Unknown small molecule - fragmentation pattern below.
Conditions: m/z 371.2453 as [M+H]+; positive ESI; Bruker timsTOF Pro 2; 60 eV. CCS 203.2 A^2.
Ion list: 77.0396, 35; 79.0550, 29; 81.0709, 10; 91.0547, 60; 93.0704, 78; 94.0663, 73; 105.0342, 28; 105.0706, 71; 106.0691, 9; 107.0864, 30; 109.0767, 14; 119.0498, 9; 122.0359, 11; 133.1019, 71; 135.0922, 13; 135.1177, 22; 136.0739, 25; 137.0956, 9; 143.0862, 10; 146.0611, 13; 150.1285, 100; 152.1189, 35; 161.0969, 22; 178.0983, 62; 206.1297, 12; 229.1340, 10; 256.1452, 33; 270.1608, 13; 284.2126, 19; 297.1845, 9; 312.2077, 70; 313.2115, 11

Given [M+H]+, one obtains M = 371.2453 - 1.0073 = 370.2380 Da.
The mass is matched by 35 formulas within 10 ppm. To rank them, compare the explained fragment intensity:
C21H30N4O2 +3.1 ppm, 96%
C14H27FN10O +7.3 ppm, 96%
C19H29F3N4 +9.7 ppm, 87%
Tie-break: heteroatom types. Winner C21H30N4O2 (+3.1 ppm, RDBE 9); runner-up C14H27FN10O needs more element kinds.
How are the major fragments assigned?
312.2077 C19H26N3O+, loss of C2H5NO
284.2126 C18H26N3+, loss of C3H5NO2
256.1452 C15H18N3O+, loss of C6H13NO
178.0983 C9H12N3O+, loss of C12H19NO
161.0969 C11H13O+, loss of C10H18N4O
152.1189 C8H14N3+, loss of C13H17NO2
150.1285 C10H16N+, loss of C11H15N3O2
135.1177 C10H15+, loss of C11H16N4O2
133.1019 C10H13+, loss of C11H18N4O2
Each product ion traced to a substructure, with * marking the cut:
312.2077 *C12CC3CC(C1)CC(C(=O)Nc1cnc(C(C)(C)C)nc1)(C3)C2
256.1452 *c1ncc(NC(=O)C23CC4CC(CC(*)(C4)C2)C3)cn1
178.0983 *C(=O)Nc1cnc(C(C)(C)C)nc1
161.0969 *C(=O)C12CC3CC(CC(*)(C3)C1)C2
Name: N-(2-tert-butylpyrimidin-5-yl)-3-acetamidoadamantane-1-carboxamide; Formula: C21H30N4O2; SMILES: n1cc(NC(=O)C23CC4CC(CC(NC(C)=O)(C4)C2)C3)cnc1C(C)(C)C
